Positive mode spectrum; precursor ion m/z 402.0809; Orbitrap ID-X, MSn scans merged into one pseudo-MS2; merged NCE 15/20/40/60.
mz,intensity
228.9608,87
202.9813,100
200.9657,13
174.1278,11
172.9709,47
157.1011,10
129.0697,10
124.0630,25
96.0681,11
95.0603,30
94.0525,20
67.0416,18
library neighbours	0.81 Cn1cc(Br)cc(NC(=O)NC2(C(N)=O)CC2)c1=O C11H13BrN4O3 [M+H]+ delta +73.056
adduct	[M+H]+
formula	C19H20BrN3O2
fragments	228.9608 C7H6BrN2O2+; 202.9813 C6H8BrN2O+; 172.9709 C5H6BrN2+
smiles	Cn1cc(Br)cc(NC(=O)N2CC3(CCC3)C2c2ccccc2)c1=O
